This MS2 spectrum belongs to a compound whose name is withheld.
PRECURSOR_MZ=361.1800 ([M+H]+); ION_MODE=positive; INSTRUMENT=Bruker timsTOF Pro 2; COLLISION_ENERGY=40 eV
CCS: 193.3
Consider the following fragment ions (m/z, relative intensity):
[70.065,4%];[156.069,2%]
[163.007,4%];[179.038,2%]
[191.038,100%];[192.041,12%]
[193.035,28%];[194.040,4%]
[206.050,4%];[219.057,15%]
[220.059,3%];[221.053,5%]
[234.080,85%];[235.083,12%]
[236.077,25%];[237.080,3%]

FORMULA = C19H25ClN4O
SMILES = N#Cc1c(Cl)cccc1N1CCN(CC(=O)N2CCCCCC2)CC1
